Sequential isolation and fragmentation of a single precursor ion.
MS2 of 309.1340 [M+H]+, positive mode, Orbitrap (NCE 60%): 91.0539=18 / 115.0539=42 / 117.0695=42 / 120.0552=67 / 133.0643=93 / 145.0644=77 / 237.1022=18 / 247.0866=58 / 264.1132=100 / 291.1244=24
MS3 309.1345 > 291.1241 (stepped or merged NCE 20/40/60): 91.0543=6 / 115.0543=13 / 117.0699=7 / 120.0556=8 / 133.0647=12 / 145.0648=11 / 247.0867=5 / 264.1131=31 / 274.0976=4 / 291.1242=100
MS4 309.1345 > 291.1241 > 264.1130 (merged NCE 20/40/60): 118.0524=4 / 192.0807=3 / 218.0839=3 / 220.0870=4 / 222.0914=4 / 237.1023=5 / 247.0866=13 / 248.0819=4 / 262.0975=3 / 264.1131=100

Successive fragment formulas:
C17H17N4O2+ -(H2O)-> C17H15N4O+ -(CHN)-> C16H14N3O+
Q: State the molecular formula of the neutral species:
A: C17H16N4O2
Q: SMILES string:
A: OC(CNc1ncnc2ncccc12)c1ccc2c(c1)CCO2
